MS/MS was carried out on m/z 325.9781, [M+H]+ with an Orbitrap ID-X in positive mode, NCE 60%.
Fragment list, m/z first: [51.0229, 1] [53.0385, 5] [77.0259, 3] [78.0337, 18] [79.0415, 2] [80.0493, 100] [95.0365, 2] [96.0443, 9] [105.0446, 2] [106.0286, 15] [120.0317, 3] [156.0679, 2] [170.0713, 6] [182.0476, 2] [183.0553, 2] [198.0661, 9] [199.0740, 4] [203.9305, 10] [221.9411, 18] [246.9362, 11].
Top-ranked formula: C11H8IN3O
Candidate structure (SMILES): O=C(Nc1ccc(I)cn1)c1cccnc1
Name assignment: N-(5-iodopyridin-2-yl)pyridine-3-carboxamide
